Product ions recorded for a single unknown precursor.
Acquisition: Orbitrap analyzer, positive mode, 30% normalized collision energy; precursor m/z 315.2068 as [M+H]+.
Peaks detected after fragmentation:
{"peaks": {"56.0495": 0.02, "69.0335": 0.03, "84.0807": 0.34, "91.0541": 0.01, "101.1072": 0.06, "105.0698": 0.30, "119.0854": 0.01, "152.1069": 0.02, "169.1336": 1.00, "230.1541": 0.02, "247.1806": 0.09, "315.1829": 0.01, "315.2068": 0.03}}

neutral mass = 314.1994
precursor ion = C19H27N2O2+
fragments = 247.1806 C15H23N2O+; 169.1336 C9H17N2O+; 105.0698 C8H9+; 101.1072 C5H13N2+; 84.0807 C5H10N+
diagnostic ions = 84.0807 = tetrahydropyridinium (piperidine type)
formula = C19H26N2O2
rdbe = 8
groups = amide, benzene ring, piperidine
smiles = CC(CC(=O)N1CCC(NC(=O)C2CC2)CC1)c1ccccc1
